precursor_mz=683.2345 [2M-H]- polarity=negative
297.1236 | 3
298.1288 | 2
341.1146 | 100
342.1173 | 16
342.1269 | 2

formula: C18H18N2O5
fragments: 341.1146 C18H17N2O5-, 297.1236 C17H17N2O3-
rdbe: 11
smiles: COc1ccc(-c2cncc(C(=O)N3CCOC(C(=O)O)C3)c2)cc1
instrument: Bruker timsTOF Pro 2
collision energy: 40 eV
ccs: 244.7
